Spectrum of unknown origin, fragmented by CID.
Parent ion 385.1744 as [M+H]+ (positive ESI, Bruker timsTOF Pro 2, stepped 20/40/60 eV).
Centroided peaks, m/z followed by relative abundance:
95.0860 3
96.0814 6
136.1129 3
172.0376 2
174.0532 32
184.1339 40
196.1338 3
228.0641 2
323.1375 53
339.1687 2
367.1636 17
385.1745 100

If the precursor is [M+H]+, then M = 385.1744 - 1.0073 = 384.1671 Da.
Accurate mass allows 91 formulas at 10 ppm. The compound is C19H23F3N2O3 (+2.7 ppm, 8 rings plus double bonds).
Reading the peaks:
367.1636 C19H22F3N2O2+, loss of water (H2O)
323.1375 C17H18F3N2O+, loss of C2H6O2
196.1338 C11H18NO2+, loss of C8H6F3NO
184.1339 C10H18NO2+, loss of C9H6F3NO
174.0532 C8H7F3N+, loss of C11H17NO3
96.0814 C6H10N+, loss of C13H14F3NO3
ID: O=C(O)CCC1CCCN(C2CCN(c3ccc(C(F)(F)F)cc3)C2=O)C1  FORMULA: C19H23F3N2O3
